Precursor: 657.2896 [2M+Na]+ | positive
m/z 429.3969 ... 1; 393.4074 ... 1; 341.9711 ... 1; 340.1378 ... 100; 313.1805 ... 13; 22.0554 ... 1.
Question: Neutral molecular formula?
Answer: C15H19N5O3
Question: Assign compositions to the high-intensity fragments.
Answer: 340.1378 C15H19N5NaO3+
Question: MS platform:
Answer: Bruker timsTOF Pro 2
Question: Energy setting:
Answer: 20/40/60 eV combined
Question: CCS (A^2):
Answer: 249.8
